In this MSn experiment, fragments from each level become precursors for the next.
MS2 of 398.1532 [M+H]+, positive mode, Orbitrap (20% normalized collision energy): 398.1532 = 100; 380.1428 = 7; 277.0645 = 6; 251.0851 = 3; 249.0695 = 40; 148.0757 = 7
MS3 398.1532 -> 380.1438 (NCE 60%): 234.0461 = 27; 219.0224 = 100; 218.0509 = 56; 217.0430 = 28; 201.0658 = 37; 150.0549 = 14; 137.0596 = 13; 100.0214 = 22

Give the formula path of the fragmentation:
C21H24N3O3S+ -(H2O)-> C21H22N3O2S+
Identify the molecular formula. C21H23N3O3S
Write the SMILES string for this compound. COc1ccc(OC)c(Nc2nc(CC(=O)Nc3cccc(C)c3C)cs2)c1
